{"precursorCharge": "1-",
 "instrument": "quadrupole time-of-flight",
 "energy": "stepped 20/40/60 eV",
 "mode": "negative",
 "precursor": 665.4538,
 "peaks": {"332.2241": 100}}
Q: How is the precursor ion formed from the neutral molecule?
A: [2M-H]-
Q: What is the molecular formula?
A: C20H31NO3
Q: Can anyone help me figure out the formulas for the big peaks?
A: 332.2241 C20H30NO3-
Q: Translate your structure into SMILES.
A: Cc1cc(OCCN2CCCC(CC(=O)O)CC2)ccc1C(C)C
